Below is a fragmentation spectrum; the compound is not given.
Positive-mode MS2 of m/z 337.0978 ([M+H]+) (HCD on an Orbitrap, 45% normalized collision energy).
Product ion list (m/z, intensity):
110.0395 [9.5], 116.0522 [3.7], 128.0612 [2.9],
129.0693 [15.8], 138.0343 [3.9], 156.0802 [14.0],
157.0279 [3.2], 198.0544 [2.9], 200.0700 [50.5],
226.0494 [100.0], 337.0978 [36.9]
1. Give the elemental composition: C19H13FN2O3
2. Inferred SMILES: Cn1c(C(=O)Nc2ccccc2F)cc2c(=O)oc3ccccc3c21
3. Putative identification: N-(2-FLUOROPHENYL)-1-METHYL-4-OXO-1H,4H-CHROMENO[4,3-B]PYRROLE-2-CARBOXAMIDE
